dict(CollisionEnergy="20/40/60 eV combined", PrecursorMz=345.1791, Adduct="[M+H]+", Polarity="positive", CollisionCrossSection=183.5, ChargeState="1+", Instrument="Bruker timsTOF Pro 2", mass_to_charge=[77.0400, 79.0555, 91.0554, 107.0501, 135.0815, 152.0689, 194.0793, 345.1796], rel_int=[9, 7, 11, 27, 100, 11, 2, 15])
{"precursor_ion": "C17H24F3N2O2+", "fragments": "152.0689 C6H9F3N+", "formula": "C17H23F3N2O2", "rdbe": "6", "groups": "amide; secondary amine; benzene ring; piperidine; trifluoromethyl", "smiles": "O(CC)c1cccc(CNC2CCC(C(F)(F)F)N(C(C)=O)C2)c1", "name": "1-(5-{[(3-ethoxyphenyl)methyl]amino}-2-(trifluoromethyl)piperidin-1-yl)ethan-1-one"}
